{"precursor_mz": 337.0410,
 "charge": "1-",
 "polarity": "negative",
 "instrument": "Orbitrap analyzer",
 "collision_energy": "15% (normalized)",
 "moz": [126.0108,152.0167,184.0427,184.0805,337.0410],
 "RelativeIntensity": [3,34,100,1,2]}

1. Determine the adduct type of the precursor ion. [M-H]-
2. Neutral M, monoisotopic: 338.0492
3. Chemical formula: C15H15ClN2O3S
4. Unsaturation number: 9
5. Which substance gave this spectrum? methyl 2-{[(3-chloroanilino)carbonyl]amino}-4,5-dimethyl-3-thiophenecarboxylate
6. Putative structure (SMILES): COC(=O)c1c(NC(=O)Nc2cccc(Cl)c2)sc(C)c1C
